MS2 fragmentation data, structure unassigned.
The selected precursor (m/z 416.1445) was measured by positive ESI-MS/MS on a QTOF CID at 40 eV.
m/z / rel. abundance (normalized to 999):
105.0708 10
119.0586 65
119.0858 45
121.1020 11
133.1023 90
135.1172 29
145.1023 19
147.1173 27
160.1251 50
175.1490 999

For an [M+Na]+ ion, the uncharged species has mass 416.1445 - 22.9892 = 393.1553 Da.
Formula: C19H27N3O2S2, +2.1 ppm, RDBE 8 (one of 113 candidates at 10 ppm).
Main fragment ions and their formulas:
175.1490 C13H19+, loss of C6H8N3NaO2S2
160.1251 C12H16+, loss of C7H11N3NaO2S2
119.0858 C9H11+, loss of C10H16N3NaO2S2
Assigned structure Cc1cc(C(C)(C)C)cc(C)c1CS(=O)(=O)c1nnc(N2CCCC2)s1; molecular formula C19H27N3O2S2.
